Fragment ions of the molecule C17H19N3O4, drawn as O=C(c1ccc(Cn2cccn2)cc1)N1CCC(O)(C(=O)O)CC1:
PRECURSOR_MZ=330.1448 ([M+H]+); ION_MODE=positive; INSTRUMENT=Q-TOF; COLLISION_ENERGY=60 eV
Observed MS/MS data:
(77.0400,19), (89.0395,16), (90.0468,24), (91.0546,100), (105.0351,12), (118.0425,13), (118.0661,18), (126.0557,6), (130.0644,12), (154.0648,6), (157.0750,28)
